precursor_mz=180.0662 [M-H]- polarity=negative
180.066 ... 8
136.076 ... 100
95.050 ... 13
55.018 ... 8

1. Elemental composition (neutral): C9H11NO3
2. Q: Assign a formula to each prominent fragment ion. 136.076 C8H10NO-
3. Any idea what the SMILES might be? Cc1nc(CC2CC2)oc1C(=O)O
4. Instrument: Orbitrap ID-X
5. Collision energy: NCE 20%
